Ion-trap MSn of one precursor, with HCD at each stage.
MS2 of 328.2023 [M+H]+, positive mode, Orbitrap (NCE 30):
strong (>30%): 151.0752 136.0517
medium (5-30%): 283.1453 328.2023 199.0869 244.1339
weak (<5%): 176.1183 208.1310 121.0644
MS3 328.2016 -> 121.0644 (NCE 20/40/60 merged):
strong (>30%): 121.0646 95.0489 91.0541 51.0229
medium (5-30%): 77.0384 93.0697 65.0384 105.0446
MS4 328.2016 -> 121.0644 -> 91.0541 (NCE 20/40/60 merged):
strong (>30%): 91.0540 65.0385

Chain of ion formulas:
C19H26N3O2+ -(C11H17N3O)-> C8H9O+ -(CH2O)-> C7H7+
Q: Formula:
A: C19H25N3O2
Q: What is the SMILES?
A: COc1cccc(CN2CCN(Cc3cccnc3)CC2)c1OC
Q: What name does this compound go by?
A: 1-(2,3-dimethoxybenzyl)-4-(pyridin-3-ylmethyl)piperazine
